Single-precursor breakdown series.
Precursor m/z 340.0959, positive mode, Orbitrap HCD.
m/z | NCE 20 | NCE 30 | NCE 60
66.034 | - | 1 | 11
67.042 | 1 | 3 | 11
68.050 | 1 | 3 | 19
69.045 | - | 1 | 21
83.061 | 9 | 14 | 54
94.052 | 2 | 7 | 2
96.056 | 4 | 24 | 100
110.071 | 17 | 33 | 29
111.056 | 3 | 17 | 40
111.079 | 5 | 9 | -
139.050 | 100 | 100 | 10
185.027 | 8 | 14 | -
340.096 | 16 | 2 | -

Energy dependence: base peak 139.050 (C6H7N2O2+) at low CE -> 96.056 (C4H6N3+) at high CE.
Q: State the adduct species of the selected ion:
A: [M+H]+
Q: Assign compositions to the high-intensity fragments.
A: 185.027 C8H9O3S+; 139.050 C6H7N2O2+; 111.056 C5H7N2O+; 110.071 C5H8N3+; 96.056 C4H6N3+; 83.061 C4H7N2+; 69.045 C3H5N2+; 66.034 C4H4N+
Q: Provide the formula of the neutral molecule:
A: C14H17N3O5S
Q: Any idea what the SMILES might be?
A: c1cc(S(=O)(=O)NC(C(=O)O)c2cnn(C)c2)ccc1OCC
